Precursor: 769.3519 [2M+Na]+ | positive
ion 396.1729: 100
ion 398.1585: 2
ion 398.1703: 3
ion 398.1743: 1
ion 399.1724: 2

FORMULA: C20H27N3O2S
INSTRUMENT: Bruker timsTOF Pro 2
COLLISION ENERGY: 40 eV
CCS: 273.0
